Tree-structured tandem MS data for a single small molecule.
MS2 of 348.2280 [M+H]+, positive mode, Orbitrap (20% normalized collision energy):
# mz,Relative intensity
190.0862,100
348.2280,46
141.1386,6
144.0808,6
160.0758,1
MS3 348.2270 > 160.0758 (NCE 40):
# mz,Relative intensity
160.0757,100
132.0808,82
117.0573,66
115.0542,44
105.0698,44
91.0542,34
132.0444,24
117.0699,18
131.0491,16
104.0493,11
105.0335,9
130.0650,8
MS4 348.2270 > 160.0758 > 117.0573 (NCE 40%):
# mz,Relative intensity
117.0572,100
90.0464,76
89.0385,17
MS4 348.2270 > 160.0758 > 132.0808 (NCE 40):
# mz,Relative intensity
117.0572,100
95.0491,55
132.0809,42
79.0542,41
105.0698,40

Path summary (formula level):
C19H30N3O3+ -(C9H20N2O2)-> C10H10NO+ -(C2H3O)-> C8H7N+
C19H30N3O3+ -(C9H20N2O2)-> C10H10NO+ -(CO)-> C9H10N+
Formula: C19H29N3O3
Smiles: CC(C)(O)CN1CCN(C(=O)c2ccccc2N2CCOCC2)CC1
